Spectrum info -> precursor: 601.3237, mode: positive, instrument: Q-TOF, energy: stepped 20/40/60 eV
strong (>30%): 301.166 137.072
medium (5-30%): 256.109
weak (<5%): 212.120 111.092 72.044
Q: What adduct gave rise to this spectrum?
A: [2M+H]+
Q: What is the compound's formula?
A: C16H20N4O2
Q: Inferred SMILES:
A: Cc1nn(C)c(C)c1C(=O)Nc1ccc(C(=O)N(C)C)cc1
